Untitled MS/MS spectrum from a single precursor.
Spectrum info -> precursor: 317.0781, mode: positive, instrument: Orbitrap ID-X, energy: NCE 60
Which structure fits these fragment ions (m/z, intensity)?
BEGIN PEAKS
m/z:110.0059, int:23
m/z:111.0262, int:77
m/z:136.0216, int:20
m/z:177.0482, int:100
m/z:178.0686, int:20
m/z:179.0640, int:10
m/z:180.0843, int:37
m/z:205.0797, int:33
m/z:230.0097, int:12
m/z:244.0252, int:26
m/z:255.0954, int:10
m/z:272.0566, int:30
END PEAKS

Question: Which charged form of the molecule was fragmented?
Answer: [M+H]+
Question: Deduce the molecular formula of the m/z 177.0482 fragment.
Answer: C9H9N2S+
Question: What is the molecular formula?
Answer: C16H16N2OS2
Question: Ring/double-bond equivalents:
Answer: 10
Question: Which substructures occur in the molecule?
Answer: lactam; thiophene
Question: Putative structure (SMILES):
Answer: CC1N=C(c2cccs2)c2c(sc3c2CCCC3)NC1=O
